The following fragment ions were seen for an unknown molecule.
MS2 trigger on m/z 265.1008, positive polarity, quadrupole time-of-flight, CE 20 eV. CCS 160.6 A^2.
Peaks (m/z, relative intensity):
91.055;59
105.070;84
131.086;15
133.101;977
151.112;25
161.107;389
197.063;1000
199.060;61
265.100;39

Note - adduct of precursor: [M+H]+
Theoretical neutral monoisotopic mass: 264.0932
Assigned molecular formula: C13H16N2O2S
Functional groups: benzene ring, pyrazole
Structure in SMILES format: CC(C)(C)c1ccc(S(=O)(=O)n2cccn2)cc1
Compound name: 1-(4-tert-butylbenzenesulfonyl)-1H-pyrazole
